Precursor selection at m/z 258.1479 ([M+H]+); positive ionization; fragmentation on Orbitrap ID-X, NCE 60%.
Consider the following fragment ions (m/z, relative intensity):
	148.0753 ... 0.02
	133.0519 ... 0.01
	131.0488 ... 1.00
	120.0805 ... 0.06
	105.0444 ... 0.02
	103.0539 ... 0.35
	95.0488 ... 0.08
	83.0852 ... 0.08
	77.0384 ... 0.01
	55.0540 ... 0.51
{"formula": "C16H19NO2", "smiles": "CC1(C)CC(C(=O)NCc2coc3ccccc23)C1"}
